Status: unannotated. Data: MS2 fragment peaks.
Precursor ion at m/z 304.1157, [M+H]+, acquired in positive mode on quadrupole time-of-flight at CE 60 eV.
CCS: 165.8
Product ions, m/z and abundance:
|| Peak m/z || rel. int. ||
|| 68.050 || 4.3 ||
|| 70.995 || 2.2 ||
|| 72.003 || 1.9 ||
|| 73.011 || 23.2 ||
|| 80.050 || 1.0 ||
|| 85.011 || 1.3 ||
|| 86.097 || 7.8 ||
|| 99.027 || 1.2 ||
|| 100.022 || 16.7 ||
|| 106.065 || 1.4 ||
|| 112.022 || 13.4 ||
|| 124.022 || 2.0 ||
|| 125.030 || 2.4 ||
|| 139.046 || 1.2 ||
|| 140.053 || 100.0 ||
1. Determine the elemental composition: C12H21N3O2S2
2. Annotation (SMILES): C1CCC(C)N1S(=O)(=O)NC(C)(C)c1nc(C)cs1
